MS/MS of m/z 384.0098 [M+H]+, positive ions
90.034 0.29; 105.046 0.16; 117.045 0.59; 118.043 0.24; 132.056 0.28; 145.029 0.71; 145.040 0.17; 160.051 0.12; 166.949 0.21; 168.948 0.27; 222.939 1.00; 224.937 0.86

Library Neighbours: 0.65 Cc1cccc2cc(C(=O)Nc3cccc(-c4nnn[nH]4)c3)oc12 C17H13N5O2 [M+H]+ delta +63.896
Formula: C16H10BrN5O2
Precursor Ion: C16H11BrN5O2+
Smiles: O=C(Nc1cccc(-c2nnn[nH]2)c1)c1cc2cc(Br)ccc2o1
Instrument: Bruker timsTOF Pro 2
Collision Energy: 40 eV
Ccs: 191.7
